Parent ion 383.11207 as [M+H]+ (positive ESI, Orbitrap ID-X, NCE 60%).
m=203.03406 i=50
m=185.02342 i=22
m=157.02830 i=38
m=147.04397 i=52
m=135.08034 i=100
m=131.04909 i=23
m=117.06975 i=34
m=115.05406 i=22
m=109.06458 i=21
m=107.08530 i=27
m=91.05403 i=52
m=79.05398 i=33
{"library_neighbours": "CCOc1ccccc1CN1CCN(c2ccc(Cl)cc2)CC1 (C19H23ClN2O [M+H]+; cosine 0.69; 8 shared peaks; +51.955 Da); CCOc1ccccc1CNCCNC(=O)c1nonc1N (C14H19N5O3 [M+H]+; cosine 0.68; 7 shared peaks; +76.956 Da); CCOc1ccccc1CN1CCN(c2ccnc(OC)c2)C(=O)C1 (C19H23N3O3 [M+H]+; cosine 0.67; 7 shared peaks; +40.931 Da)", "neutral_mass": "382.1053", "formula": "C21H18O7", "fragments": "203.03406 C11H7O4+, 157.02830 C10H5O2+, 147.04397 C9H7O2+, 135.08034 C9H11O+, 91.05403 C7H7+", "class": "Coumarins and derivatives / Furanocoumarins", "smiles": "CC1=CC(CC2(C)OC2COc2c3occc3cc3ccc(=O)oc23)OC1=O", "name": "2',3'-Epoxyindicolactone"}
